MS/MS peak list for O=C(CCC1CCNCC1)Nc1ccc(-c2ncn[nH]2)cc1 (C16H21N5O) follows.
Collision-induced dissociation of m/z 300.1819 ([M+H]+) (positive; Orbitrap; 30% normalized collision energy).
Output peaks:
82.0650, Intensität 3
95.0855, Intensität 5
96.0807, Intensität 3
97.0647, Intensität 2
122.0964, Intensität 21
140.1070, Intensität 100
161.0822, Intensität 80
300.1823, Intensität 11
